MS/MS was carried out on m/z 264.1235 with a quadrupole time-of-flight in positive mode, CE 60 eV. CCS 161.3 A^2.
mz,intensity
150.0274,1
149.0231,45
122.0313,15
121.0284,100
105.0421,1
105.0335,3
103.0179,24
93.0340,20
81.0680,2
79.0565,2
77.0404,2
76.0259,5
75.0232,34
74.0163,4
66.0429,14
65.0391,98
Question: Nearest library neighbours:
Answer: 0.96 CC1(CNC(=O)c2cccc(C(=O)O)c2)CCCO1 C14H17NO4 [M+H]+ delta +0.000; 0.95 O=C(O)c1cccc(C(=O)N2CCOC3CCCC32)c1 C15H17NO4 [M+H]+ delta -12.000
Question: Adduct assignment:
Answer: [M+H]+
Question: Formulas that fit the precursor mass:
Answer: C14H17NO4 (+1.8 ppm), C7H14F5N5 (-2.7 ppm), C8H18N5O3P (+5.7 ppm), C12H22FNS2 (-5.9 ppm), C15H18FNS (+6.9 ppm); 14 CHNOPSFCl formulas within 10 ppm
Question: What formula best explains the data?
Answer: C14H17NO4
Question: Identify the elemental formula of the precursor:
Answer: C14H18NO4+
Question: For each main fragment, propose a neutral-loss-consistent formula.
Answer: 149.0231 C8H5O3+, 121.0284 C7H5O2+, 103.0179 C7H3O+, 75.0232 C6H3+, 65.0391 C5H5+
Question: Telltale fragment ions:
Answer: 105.0335 = benzoyl; 77.0404 = phenyl
Question: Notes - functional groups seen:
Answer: carboxylic acid, amide, benzene ring
Question: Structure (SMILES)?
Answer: CC1(CNC(=O)c2ccc(C(=O)O)cc2)CCOC1
